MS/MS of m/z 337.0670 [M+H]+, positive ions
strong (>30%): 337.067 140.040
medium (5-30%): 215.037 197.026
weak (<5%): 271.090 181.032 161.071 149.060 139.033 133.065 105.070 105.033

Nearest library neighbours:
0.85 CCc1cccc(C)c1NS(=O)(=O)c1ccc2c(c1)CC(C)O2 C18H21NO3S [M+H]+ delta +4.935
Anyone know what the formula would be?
C15H16N2O3S2
SMILES:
CSc1ccc(NS(=O)(=O)c2cccc3c2OCCC3)nc1
Instrument:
Orbitrap ID-X
Energy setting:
NCE 20%
